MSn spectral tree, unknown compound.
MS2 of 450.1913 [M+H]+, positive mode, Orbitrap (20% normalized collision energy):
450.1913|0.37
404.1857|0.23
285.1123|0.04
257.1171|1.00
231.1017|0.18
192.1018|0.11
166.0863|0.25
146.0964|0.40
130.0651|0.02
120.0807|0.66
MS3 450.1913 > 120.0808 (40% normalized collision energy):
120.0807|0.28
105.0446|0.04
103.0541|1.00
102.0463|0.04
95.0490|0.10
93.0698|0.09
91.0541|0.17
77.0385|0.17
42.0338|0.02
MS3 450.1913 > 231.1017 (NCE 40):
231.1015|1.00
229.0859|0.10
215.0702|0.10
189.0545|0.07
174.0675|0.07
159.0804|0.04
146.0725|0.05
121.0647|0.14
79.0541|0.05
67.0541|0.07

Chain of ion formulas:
C26H28NO6+ -(C18H18O6)-> C8H10N+
C26H28NO6+ -(C12H13NO3)-> C14H15O3+
Formula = C26H27NO6
Class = Amino acids, peptides, and analogues
Smiles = Cc1c(OC(C)C(=O)NC(Cc2ccccc2)C(=O)O)ccc2c3c(c(=O)oc12)CCCC3
